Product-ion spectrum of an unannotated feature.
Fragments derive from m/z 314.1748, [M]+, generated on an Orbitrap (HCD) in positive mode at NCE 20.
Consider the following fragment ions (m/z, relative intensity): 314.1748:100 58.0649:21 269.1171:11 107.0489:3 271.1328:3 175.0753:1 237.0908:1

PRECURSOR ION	C19H24NO3+
NEUTRAL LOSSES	C2H7N (dimethylamine or ethylamine) to 269.1171
DIAGNOSTIC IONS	107.0489 = hydroxybenzyl; 58.0649 = dimethyliminium
FORMULA	C19H24NO3+
SMILES	COc1cc2c(cc1O)CC[N+](C)(C)C2Cc1ccc(O)cc1
NAME	Lotusine
